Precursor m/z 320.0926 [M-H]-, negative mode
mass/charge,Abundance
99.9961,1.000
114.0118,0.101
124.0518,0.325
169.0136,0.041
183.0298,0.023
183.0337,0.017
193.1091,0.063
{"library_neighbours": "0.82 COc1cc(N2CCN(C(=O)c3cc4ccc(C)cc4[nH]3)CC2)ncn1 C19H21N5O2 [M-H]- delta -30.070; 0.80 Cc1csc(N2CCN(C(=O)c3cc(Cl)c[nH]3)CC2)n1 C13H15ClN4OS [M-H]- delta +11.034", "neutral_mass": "321.0993", "formula": "C14H16ClN5O2", "smiles": "COc1ccnc(N2CCN(C(=O)c3cc(Cl)c[nH]3)CC2)n1", "instrument": "Bruker timsTOF Pro 2", "collision_energy": "40 eV", "ccs": "179.9"}
